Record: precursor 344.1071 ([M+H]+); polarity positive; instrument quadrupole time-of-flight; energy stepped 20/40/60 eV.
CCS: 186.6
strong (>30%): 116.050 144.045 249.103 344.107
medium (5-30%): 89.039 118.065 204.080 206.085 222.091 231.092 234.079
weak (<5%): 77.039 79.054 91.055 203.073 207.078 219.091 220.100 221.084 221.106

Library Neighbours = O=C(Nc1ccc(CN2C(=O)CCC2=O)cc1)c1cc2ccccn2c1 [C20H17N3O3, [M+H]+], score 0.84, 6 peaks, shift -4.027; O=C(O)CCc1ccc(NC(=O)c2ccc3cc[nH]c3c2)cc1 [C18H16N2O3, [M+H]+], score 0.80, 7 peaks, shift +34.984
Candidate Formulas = C10H17N9OS2 (+0.2 ppm), C12H20F2NO6P (+0.6 ppm), C17H17N3O3S (+2.2 ppm), C10H18FN3O9 (-8.4 ppm); 78 CHNOPSFCl formulas within 10 ppm
Formula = C17H17N3O3S
Fragments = 249.103 C16H13N2O+, 144.045 C9H6NO+, 116.050 C8H6N+
Smiles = c1c(NC(=O)c2ccc3[nH]ccc3c2)ccc(C)c1S(=O)(=O)NC
